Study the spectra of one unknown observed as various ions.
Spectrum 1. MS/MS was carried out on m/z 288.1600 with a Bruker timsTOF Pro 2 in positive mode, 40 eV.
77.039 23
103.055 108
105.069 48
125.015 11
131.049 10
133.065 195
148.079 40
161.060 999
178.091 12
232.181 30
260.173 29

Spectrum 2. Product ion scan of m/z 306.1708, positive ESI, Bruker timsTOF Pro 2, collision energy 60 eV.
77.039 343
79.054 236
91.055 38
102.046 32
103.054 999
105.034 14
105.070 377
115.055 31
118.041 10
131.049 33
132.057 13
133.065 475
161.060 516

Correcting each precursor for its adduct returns 305.1633 from 288.1600 as [M+H-H2O]+; 305.1635 from 306.1708 as [M+H]+.
{"formula": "C17H23NO4", "fragments": "from the [M+H-H2O]+ precursor, 161.060 C10H9O2+; 133.065 C9H9O+; 105.069 C8H9+; 103.055 C8H7+", "smiles": "C1COCc2ccc(C(=O)NCC(CC)(CC)C(=O)O)cc21"}
